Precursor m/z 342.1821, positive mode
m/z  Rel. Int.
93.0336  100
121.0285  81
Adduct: [M+H]+
Formula: C19H23N3O3
Fragments: 121.0285 C7H5O2+; 93.0336 C6H5O+
Groups: amide, phenol, benzene ring, pyrrolidine
Smiles: c1c(O)cccc1C(=O)N1CC2CCCC2(c2nc(C(C)C)no2)C1
Instrument: Bruker timsTOF Pro 2
Collision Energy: 60 eV
Ccs: 181.2
